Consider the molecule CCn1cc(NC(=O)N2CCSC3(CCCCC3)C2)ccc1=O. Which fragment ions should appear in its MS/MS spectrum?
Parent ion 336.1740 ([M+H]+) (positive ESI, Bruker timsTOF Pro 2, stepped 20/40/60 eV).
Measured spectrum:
strong (>30%): 119.0242 137.0350 165.0664 336.1746
medium (5-30%): 172.1161
weak (<5%): 91.0290
Collision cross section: 187.7
